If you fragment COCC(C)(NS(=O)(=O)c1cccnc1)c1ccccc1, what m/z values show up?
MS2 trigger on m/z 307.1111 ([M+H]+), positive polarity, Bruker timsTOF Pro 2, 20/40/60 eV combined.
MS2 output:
78.034 2 C5H4N+
79.042 25 C5H5N+
96.044 7
115.054 3 C9H7+
117.070 3 C9H9+
159.023 100 C5H7N2O2S+
161.019 5
307.111 5 C15H19N2O3S+
